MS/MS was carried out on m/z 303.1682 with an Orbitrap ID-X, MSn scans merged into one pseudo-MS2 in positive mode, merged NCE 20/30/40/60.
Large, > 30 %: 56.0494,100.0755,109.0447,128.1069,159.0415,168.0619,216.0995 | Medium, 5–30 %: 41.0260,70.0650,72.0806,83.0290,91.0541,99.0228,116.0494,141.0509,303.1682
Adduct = [M+H]+
Formula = C15H21F3N2O
Diagnostic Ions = 100.0755 = methylene-morpholinium, 91.0541 = benzyl/tropylium
Smiles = FC(F)(F)c1ccccc1CNCCCN1CCOCC1
